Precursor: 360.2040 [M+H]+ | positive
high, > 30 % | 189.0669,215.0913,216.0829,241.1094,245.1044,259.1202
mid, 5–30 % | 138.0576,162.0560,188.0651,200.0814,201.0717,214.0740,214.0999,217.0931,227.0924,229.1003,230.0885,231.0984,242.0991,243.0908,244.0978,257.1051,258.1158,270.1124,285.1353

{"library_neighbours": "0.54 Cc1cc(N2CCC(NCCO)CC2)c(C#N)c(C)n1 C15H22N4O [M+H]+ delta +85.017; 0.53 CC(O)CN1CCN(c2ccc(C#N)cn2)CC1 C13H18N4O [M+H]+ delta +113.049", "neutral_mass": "359.1957", "formula": "C18H25N5O3", "precursor_ion": "C18H26N5O3+", "smiles": "COc1ccc(Nc2cc(N3CCN(CCO)CC3)ncn2)c(OC)c1", "instrument": "Bruker timsTOF Pro 2", "collision_energy": "60 eV", "ccs": "195.3"}
